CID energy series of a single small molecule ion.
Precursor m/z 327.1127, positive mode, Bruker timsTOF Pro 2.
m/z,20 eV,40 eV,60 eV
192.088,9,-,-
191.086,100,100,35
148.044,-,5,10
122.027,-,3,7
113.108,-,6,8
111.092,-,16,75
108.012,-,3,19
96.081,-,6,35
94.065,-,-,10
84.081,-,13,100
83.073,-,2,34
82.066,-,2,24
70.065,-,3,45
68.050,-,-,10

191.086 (C7H15N2O2S+) is most intense at low collision energy but is overtaken by 84.081 (C5H10N+) at high collision energy.
Name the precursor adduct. [M+H]+. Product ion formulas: 191.086 C7H15N2O2S+, 148.044 C5H10NO2S+, 111.092 C6H11N2+, 108.012 C2H6NO2S+, 96.081 C6H10N+, 94.065 C6H8N+, 84.081 C5H10N+, 83.073 C5H9N+. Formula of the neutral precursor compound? C13H18N4O4S. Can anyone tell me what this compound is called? N-(1-{[3-(furan-2-yl)-1,2,4-oxadiazol-5-yl]methyl}piperidin-3-yl)methanesulfonamide. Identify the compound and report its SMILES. C1CCC(NS(C)(=O)=O)CN1Cc1nc(-c2ccco2)no1.
